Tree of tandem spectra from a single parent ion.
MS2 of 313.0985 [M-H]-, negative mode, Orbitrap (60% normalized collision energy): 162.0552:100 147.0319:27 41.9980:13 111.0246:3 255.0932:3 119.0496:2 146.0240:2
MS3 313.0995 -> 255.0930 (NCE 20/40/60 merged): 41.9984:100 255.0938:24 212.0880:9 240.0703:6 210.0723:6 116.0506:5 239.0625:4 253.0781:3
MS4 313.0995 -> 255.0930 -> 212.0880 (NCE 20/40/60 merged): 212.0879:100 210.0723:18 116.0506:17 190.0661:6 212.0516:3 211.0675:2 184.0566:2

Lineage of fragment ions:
C17H14FN2O3- -(C2H2O2)-> C15H12FN2O- -(CHNO)-> C14H11FN-
formula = C17H15FN2O3
smiles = O=C(COc1cccc2c1CCNC2=O)Nc1ccc(F)cc1
